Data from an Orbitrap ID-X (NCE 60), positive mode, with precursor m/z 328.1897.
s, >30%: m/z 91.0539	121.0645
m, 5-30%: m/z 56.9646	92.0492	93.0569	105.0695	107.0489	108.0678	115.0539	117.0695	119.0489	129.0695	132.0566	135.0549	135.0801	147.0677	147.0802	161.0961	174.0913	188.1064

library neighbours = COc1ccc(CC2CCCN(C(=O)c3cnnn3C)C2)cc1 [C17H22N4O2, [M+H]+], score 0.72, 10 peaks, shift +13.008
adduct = [M+H-H2O]+
candidate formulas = C15H28ClN5O2 (-0.5 ppm), C20H27NO4 (-3.0 ppm), C18H26F3NO2 (+4.1 ppm); 15 CHNOPSFCl formulas within 5 ppm
formula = C20H27NO4
fragments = 121.0645 C8H9O+; 117.0695 C9H9+; 115.0539 C9H7+; 93.0569 C6H7N+; 91.0539 C7H7+
rdbe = 8
smiles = COc1ccc(C(O)C(C)NC(C)C(O)c2ccc(OC)cc2)cc1
